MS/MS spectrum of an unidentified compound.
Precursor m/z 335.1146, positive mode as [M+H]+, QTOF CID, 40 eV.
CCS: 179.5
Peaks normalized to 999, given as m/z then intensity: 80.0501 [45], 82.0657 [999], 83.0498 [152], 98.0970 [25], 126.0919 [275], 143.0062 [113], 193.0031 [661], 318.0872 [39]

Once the [M+H]+ adduct is accounted for, M = 335.1146 - 1.0073 = 334.1073 Da.
Formula: C15H18ClF3N2O, +4.0 ppm, RDBE 6 (one of 78 candidates at 10 ppm).
Proposed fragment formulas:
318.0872 C15H16ClF3NO+, loss of ammonia (H3N)
193.0031 C8H5ClF3+, loss of C7H14N2O
126.0919 C7H12NO+, loss of C8H7ClF3N
83.0498 C5H7O+, loss of C10H12ClF3N2
82.0657 C5H8N+, loss of C10H11ClF3NO
Candidate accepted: O=C(CC1CCNCC1)NC(c1ccc(Cl)cc1)C(F)(F)F, C15H18ClF3N2O.
